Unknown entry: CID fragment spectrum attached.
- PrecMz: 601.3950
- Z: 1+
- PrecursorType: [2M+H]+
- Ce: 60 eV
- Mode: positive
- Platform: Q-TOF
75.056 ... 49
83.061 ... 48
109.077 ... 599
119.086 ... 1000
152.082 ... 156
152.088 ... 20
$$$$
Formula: C17H24N4O
Smiles: Cc1ccc(C(C)N(C)C(=O)NC(C)c2cnn(C)c2)cc1
